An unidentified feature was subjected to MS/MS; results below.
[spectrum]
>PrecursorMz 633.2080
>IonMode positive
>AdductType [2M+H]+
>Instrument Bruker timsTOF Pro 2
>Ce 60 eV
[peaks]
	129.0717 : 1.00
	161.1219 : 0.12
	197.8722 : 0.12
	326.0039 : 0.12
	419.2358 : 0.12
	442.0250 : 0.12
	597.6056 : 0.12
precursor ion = C30H33N8O4S2+
formula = C15H16N4O2S
rdbe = 10
groups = urea; benzene ring; morpholine
smiles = O=C(Nc1nncs1)N1CCOC2(CCc3ccccc32)C1
